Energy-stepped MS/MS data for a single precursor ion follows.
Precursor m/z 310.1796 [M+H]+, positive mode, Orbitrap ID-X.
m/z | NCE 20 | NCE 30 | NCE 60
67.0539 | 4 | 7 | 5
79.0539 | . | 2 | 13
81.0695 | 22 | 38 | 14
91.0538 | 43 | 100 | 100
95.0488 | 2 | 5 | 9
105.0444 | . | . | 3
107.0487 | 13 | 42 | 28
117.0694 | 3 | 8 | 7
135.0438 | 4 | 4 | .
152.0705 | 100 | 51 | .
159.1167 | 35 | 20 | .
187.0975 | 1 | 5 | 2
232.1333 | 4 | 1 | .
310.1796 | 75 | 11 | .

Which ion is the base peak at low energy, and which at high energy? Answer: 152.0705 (C8H10NO2+) and 91.0538 (C7H7+), respectively.
- Top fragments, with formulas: 159.1167 C12H15+, 152.0705 C8H10NO2+, 107.0487 C7H7O+, 91.0538 C7H7+, 81.0695 C6H9+, 79.0539 C6H7+
- Formula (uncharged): C20H23NO2
- Canonical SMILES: O=C(COc1ccccc1)NCC1(c2ccccc2)CCCC1
